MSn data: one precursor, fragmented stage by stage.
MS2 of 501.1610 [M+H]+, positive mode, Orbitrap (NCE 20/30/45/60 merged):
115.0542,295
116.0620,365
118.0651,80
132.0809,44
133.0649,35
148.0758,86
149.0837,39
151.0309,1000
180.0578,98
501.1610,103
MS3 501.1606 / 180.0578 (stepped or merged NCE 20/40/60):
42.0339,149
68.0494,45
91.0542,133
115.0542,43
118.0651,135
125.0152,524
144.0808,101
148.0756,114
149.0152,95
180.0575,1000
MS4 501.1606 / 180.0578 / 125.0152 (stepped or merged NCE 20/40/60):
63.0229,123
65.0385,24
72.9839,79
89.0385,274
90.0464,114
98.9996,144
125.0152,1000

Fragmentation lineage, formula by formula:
C26H30ClN2O4S+, minus C16H19NO4S gives C10H11ClN+, minus C3H5N gives C7H6Cl+
FORMULA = C26H29ClN2O4S
CLASS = Sulfanilides
SMILES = c1(Cl)ccc(C=CCN(C)Cc2ccccc2N(CCO)S(=O)(=O)c2ccc(OC)cc2)cc1
NAME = kn-93
